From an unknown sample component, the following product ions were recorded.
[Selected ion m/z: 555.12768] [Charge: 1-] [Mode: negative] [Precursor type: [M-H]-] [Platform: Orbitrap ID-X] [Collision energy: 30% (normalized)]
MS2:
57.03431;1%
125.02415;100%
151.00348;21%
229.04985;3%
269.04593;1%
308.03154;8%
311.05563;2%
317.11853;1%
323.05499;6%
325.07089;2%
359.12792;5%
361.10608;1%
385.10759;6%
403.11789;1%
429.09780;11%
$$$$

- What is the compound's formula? C31H24O10
- Give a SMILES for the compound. COc1ccc(C2Oc3cc(O)cc(O)c3C(=O)C2C2C(=O)c3c(O)cc(O)cc3OC2c2ccc(O)cc2)cc1
- State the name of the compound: Sikokianin C
- From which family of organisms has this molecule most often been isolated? Thymelaeaceae
